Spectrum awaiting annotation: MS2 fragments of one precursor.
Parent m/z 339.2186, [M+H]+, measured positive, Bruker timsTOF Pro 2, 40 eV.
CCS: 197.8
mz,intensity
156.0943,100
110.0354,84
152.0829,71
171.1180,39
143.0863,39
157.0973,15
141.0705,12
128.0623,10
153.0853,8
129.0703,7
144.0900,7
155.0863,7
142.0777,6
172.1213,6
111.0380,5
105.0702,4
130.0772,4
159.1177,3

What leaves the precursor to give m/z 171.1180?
C7H12N4O
Which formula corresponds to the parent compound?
C20H26N4O
Sum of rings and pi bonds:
10
SMILES:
Cc1cc(C)cc(C2=CCN(C(=O)Nc3ccn(C(C)C)n3)CC2)c1
